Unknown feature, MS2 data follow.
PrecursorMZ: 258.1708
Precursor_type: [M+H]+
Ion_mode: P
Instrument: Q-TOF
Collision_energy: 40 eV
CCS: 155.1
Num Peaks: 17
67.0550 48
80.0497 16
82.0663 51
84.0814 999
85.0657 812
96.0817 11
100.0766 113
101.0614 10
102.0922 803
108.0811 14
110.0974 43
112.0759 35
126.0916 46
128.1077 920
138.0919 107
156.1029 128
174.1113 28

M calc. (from [M+H]+): 258.1708 - 1.0073 = 257.1635 Da
How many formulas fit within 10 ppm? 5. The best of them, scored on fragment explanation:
C14H19N5 -2.0 ppm, 55%
C13H23NO4 +3.2 ppm, 99%
C11H20FN5O -6.5 ppm, 99%
C13H24ClN3 -9.1 ppm, 28%
Fragment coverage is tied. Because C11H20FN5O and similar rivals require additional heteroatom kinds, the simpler C13H23NO4 is chosen (+3.2 ppm; RDBE 3).
Explaining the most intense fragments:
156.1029 C8H14NO2+, loss of C5H10O2
138.0919 C8H12NO+, loss of C5H12O3
128.1077 C7H14NO+, loss of C6H10O3
102.0922 C5H12NO+, loss of C8H12O3
100.0766 C5H10NO+, loss of C8H14O3
85.0657 C5H9O+, loss of C8H15NO3
84.0814 C5H10N+, loss of C8H14O4
Substructure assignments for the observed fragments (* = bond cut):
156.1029 *C(C)C(=O)N1CCCC1CO
138.0919 *CC1CCCN1C(=O)C(*)C
128.1077 *C(C)C(=O)N1CCCC1*
102.0922 *N1CCCC1CO
So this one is 1-[(2R)-2-(hydroxymethyl)pyrrolidin-1-yl]-2-[(oxolan-2-yl)methoxy]propan-1-one, C13H23NO4, with SMILES CC(OCC1CCCO1)C(=O)N1CCCC1CO.
